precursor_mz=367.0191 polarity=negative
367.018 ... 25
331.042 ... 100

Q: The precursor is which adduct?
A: [M+Cl]-
Q: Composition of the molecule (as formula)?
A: C15H13ClN4OS
Q: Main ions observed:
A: 331.042 C15H12ClN4OS-
Q: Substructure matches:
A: amide; pyridine; thiophene; pyrazole; aryl chloride
Q: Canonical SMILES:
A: O=C(NCCn1ccc(-c2ccncc2)n1)c1ccc(Cl)s1
Q: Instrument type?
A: Orbitrap ID-X
Q: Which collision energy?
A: 15% (normalized)
